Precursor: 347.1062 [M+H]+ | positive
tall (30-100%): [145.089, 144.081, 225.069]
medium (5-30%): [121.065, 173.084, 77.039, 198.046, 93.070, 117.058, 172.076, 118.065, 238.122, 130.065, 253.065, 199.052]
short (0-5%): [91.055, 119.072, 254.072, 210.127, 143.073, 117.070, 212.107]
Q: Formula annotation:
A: C17H18N2O4S
Q: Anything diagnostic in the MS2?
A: 77.039 = phenyl
Q: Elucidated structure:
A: c1ccccc1OC(C)C(=O)N1CCc2ccc(S(N)(=O)=O)cc21
Q: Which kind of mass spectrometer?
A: Bruker timsTOF Pro 2
Q: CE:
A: 40 eV
Q: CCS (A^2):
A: 185.9
